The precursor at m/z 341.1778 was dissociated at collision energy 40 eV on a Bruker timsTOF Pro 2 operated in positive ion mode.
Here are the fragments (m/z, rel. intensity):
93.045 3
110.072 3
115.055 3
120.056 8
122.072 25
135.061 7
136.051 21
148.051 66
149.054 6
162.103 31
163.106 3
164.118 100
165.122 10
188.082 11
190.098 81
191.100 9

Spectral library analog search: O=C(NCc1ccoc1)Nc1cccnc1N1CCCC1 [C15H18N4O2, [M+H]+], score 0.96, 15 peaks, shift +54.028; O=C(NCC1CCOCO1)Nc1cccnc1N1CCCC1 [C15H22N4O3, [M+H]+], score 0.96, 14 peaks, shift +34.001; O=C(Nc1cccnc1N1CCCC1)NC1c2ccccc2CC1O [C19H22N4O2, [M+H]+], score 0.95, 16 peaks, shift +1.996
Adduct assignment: [M+H]+
Elemental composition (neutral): C19H21FN4O
Output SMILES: O=C(Nc1cccnc1N1CCCC1)NC1CC1c1cccc(F)c1
